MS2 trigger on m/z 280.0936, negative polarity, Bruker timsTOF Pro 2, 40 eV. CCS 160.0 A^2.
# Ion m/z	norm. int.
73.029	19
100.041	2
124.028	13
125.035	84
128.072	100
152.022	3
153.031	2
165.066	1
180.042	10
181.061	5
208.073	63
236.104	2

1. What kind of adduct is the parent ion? [M-H]-
2. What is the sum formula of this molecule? C12H15N3O5
3. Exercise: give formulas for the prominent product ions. 208.073 C9H10N3O3-, 128.072 C6H10NO2-, 125.035 C5H5N2O2-
4. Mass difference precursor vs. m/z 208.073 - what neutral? C3H4O2
5. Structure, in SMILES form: CC(C(=O)O)N(C(=O)c1c[nH]c(=O)n(C)c1=O)C1CC1
